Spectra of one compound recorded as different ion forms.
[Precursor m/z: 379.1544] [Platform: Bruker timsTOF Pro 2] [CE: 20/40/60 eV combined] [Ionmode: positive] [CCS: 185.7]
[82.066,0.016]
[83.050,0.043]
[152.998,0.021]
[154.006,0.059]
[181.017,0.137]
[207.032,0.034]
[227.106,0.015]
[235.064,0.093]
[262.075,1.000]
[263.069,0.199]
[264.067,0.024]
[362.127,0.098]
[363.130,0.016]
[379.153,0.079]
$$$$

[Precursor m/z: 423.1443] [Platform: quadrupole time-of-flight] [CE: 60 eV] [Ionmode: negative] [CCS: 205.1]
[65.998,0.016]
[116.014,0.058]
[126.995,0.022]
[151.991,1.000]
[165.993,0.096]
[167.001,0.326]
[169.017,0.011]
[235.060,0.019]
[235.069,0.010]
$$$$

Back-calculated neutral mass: 378.1471 from 379.1544 as [M+H]+, 378.1461 from 423.1443 as [M+HCOO]-.
formula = C18H23ClN4O3
fragments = from the [M+H]+ precursor, 362.127 C18H21ClN3O3+; 262.075 C13H13ClN3O+; 235.064 C12H12ClN2O+; 181.017 C8H6ClN2O+; 154.006 C7H5ClNO+
name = 3-{[1-(5-chloro-1,2-benzoxazol-3-yl)piperidin-4-yl]formamido}-3-methylbutanamide
smiles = CC(C)(CC(N)=O)NC(=O)C1CCN(c2noc3ccc(Cl)cc23)CC1
